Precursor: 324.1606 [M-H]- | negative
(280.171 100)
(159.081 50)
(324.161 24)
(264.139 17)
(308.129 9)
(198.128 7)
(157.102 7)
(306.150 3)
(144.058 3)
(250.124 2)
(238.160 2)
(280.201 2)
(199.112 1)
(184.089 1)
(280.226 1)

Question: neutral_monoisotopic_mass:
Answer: 325.1678
Question: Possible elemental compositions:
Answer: C11H25FN5O3P (-0.1 ppm), C20H23NO3 (+0.3 ppm), C12H27N3O5S (+2.3 ppm), C17H24FNO4 (-3.3 ppm); 16 CHNOPSFCl formulas within 5 ppm
Question: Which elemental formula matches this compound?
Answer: C20H23NO3
Question: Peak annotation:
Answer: 308.129 C19H18NO3-, 306.150 C20H20NO2-, 280.171 C19H22NO-, 264.139 C18H18NO-, 198.128 C14H16N-
Question: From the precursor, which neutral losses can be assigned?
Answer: H2O (water) to 306.150
Question: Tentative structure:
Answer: Cc1cc(C)c(-c2c(O)[nH]c3c(c2=O)C(=O)CC(C)(C)C3)c(C)c1
Question: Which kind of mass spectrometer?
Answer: Orbitrap ID-X
Question: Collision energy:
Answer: 60% (normalized)
